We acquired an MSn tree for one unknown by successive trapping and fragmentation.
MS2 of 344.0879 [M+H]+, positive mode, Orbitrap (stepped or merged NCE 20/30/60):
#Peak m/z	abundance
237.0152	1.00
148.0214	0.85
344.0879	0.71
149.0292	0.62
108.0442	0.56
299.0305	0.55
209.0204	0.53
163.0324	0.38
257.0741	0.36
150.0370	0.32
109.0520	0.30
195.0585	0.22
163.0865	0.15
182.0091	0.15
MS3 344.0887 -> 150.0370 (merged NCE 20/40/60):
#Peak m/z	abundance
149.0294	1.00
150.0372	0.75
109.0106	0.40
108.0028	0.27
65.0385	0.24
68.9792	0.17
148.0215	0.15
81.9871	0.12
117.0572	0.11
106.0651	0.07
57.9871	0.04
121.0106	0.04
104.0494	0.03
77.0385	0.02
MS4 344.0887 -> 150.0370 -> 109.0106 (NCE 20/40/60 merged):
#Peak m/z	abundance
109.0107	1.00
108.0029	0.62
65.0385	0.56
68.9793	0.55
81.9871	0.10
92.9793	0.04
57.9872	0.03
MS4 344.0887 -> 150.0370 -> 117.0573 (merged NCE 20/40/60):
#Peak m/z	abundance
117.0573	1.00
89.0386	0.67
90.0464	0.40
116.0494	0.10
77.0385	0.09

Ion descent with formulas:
C17H18N3OS2+ -(C9H10N2OS)-> C8H8NS+ -(C2H3N)-> C6H5S+
C17H18N3OS2+ -(C9H10N2OS)-> C8H8NS+ -(HS)-> C8H7N+
{"formula": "C17H17N3OS2", "smiles": "CCNC(=S)Nc1ccc(OCc2nc3ccccc3s2)cc1"}
